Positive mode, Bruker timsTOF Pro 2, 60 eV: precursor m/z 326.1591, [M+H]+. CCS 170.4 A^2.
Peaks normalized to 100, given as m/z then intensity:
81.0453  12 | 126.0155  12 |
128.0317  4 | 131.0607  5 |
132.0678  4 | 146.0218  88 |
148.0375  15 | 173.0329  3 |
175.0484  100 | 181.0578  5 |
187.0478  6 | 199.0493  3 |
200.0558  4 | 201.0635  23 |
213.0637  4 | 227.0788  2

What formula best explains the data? C15H18F3N5. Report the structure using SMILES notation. FC(F)(F)c1ccc(N2CCC(NCc3cc[nH]n3)CC2)nc1. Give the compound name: N-[(1H-pyrazol-3-yl)methyl]-1-[5-(trifluoromethyl)pyridin-2-yl]piperidin-4-amine.
